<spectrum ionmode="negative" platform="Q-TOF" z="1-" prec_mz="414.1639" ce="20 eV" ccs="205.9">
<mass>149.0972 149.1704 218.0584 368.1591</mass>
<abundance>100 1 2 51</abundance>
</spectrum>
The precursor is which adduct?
[M+HCOO]-
Monoisotopic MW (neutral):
369.1664
The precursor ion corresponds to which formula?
C19H23F3N3O4-
What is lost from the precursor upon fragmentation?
CH2O2 (formic acid from the adduct) to 368.1591
What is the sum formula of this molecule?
C18H22F3N3O2
How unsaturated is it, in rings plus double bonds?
8
Connectivity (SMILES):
CC(C)(C)c1ccc(OCCNC(=O)Cn2ccc(C(F)(F)F)n2)cc1
